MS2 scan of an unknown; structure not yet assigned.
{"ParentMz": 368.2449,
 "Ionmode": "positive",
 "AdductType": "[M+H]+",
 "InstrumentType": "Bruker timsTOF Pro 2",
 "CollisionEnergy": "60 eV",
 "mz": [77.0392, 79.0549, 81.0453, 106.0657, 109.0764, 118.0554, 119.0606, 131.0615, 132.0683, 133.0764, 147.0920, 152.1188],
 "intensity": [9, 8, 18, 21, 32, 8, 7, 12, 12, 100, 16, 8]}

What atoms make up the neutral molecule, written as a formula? C21H29N5O. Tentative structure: O=C(C1C2CCC1(c1ccnn1C(C)C)C2)N1CCCc2c(cnn2C)C1.
